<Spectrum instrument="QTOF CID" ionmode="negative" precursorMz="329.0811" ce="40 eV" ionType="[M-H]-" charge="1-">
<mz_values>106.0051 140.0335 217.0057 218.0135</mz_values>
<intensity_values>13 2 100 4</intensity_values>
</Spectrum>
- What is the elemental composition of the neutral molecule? C16H15ClN4O2
- Enter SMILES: N#Cc1nc(-c2ccc(Cl)cc2)oc1N1CCC(C(N)=O)CC1
